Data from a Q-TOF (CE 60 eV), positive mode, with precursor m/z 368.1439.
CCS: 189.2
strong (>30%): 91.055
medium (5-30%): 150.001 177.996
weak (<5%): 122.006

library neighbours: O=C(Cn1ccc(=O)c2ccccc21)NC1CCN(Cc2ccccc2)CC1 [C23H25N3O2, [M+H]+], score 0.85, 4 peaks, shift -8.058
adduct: [M+H]+
formula: C20H21N3O2S
fragments: 177.996 C8H4NO2S+, 150.001 C7H4NOS+, 91.055 C7H7+
diagnostic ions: 91.055 = benzyl/tropylium
name: N-[(1-benzylpyrrolidin-2-yl)methyl]-2-(furan-2-yl)-1,3-thiazole-5-carboxamide
smiles: O=C(NCC1CCCN1Cc1ccccc1)c1cnc(-c2ccco2)s1
